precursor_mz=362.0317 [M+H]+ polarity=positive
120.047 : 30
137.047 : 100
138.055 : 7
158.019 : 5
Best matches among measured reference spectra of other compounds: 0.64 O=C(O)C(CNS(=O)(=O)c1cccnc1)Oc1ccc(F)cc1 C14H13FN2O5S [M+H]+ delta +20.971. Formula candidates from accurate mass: C15H6F3N5OS (-0.3 ppm), C7H8ClF4N9S (-1.1 ppm), C14H10F3NO5S (+3.4 ppm), C14H8ClN5O5 (+8.4 ppm); 133 CHNOPSFCl formulas within 10 ppm. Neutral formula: C14H10F3NO5S. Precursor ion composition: C14H11F3NO5S+. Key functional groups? carboxylic acid, aniline nitrogen, sulfonamide, benzene ring, trifluoromethyl. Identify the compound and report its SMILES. O=C(O)c1cccc(NS(=O)(=O)c2ccccc2OC(F)(F)F)c1. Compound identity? 3-[2-(trifluoromethoxy)benzenesulfonamido]benzoic acid. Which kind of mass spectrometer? Bruker timsTOF Pro 2. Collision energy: 20 eV.
